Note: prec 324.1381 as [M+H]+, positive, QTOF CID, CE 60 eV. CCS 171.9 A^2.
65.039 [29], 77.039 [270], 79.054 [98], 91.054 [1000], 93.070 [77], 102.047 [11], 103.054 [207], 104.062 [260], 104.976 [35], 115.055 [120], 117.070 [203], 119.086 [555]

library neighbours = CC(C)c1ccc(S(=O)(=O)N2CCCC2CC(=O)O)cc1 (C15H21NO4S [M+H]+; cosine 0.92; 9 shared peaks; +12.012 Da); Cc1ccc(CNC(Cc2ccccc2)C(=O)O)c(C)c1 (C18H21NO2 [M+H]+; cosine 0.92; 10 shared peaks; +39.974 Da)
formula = C15H21N3O3S
smiles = CCc1noc(CN(C)S(=O)(=O)c2c(C)cc(C)cc2C)n1
